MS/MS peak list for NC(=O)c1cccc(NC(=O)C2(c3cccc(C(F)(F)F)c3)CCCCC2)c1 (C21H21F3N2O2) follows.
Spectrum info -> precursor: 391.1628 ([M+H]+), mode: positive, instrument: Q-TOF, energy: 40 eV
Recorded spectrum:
strong (>30%): 331.145 [C21H19N2O2+] 184.113
medium (5-30%): 227.105 [C13H14F3+] 159.042 [C8H6F3+] 207.099 374.136 [C21H19F3NO2+] 185.058 [C10H8F3+] 81.070 [C6H9+] 167.087 275.155 204.119
weak (<5%): 173.058 [C9H8F3+] 130.065 252.139 221.072 120.045 [C7H6NO+] 94.066 [C6H8N+] 303.149 [C20H19N2O+] 142.065
